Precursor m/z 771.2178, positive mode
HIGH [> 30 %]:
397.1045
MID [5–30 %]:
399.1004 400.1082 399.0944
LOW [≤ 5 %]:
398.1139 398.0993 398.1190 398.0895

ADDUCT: [2M+Na]+
FORMULA: C18H19ClN4O3
INSTRUMENT: Bruker timsTOF Pro 2
COLLISION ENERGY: 20 eV
CCS: 257.9
